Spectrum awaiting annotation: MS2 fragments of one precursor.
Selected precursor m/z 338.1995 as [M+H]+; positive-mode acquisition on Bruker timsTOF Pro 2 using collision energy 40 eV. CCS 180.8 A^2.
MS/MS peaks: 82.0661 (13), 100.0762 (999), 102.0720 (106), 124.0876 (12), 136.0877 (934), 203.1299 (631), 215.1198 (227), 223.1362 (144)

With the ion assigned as [M+H]+, the free molecule has mass 338.1995 - 1.0073 = 337.1922.
Accurate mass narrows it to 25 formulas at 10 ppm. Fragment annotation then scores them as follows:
C13H25F2N5O3 -1.0 ppm, 100%
C16H24FN5O2 +2.4 ppm, 100%
C15H29ClFN3O2 -3.0 ppm, 100%
C19H23N5O +5.8 ppm, 97%
Fragment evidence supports C16H24FN5O2 and C13H25F2N5O3 equally; accepted formula C16H24FN5O2 at +2.4 ppm with RDBE 7.
Key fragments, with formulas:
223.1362 C11H16FN4+, loss of C5H9NO2
215.1198 C10H16FN2O2+, loss of C6H9N3
102.0720 C5H9FN+, loss of C11H16N4O2
100.0762 C5H10NO+, loss of C11H15FN4O; methylene-morpholinium
The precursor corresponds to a C16H24FN5O2 species with structure O=C(C1CC(F)CN1Cc1nnc2n1CCCC2)N1CCOCC1.
